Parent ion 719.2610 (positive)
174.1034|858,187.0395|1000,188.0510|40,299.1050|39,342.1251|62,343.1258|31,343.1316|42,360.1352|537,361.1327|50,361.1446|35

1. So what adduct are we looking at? [2M+H]+
2. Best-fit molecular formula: C21H17N3O3
3. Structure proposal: Cc1ccc(-c2ncc[nH]2)cc1NC(=O)c1c(C)c2ccccc2oc1=O
4. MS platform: Bruker timsTOF Pro 2
5. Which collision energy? 60 eV
6. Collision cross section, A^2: 251.9
